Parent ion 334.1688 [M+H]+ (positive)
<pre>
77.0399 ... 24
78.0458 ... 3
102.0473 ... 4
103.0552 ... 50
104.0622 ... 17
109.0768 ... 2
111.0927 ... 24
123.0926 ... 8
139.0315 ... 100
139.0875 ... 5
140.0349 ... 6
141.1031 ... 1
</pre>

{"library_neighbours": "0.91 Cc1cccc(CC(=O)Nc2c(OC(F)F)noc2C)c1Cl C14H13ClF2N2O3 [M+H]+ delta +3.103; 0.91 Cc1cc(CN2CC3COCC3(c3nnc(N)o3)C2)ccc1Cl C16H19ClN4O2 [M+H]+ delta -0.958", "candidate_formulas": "C18H24ClN3O (+2.2 ppm), C12H25F2NO7 (+4.8 ppm), C11H21ClFN9 (+6.8 ppm), C13H21F6N3 (-7.3 ppm); 35 CHNOPSFCl formulas within 10 ppm", "formula": "C18H24ClN3O", "fragments": "139.0875 C7H11N2O+; 139.0315 C8H8Cl+; 123.0926 C7H11N2+; 111.0927 C6H11N2+; 103.0552 C8H7+; 102.0473 C8H6+; 77.0399 C6H5+", "diagnostic_ions": "77.0399 = phenyl", "groups": "secondary amine; benzene ring; pyrazole; aryl chloride", "smiles": "Cc1ccc(CNC2CCOC2c2c(C)nn(C)c2C)cc1Cl", "instrument": "Bruker timsTOF Pro 2", "collision_energy": "60 eV", "ccs": "170.4"}
